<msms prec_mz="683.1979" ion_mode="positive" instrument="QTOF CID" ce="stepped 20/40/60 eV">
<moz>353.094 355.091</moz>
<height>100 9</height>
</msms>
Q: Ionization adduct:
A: [2M+Na]+
Q: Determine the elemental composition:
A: C17H18N2O3S
Q: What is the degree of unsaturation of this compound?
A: 10
